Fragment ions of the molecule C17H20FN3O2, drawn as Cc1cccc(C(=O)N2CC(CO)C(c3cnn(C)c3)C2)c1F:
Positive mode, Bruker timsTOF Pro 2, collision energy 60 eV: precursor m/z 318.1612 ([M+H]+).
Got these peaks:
83.030 26
89.039 3
95.061 5
109.046 100 C7H6F+
137.040 80 C8H6FO+
